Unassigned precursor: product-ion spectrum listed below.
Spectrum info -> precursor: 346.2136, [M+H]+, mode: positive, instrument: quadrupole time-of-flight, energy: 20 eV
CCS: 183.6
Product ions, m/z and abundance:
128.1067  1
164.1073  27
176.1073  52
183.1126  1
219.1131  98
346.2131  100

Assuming [M+H]+, subtracting the adduct gives 346.2136 - 1.0073 = 345.2063 Da for the neutral.
Accurate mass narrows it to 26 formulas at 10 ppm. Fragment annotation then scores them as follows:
C12H27N9OS +1.1 ppm, 100%
C19H27N3O3 +3.1 ppm, 100%
C9H25F2N9O3 +4.3 ppm, 99%
Candidate C19H27N3O3 preferred (+3.1 ppm, RDBE 8); candidates such as C12H27N9OS achieve the same coverage only with more heteroatom kinds.
Fragment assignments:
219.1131 C12H15N2O2+, loss of C7H13NO
176.1073 C11H14NO+, loss of C8H14N2O2
164.1073 C10H14NO+, loss of C9H14N2O2
The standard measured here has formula C19H27N3O3 and structure O=C(NCc1ccccc1N1CCOCC1)NC1CCOC1C1CC1.
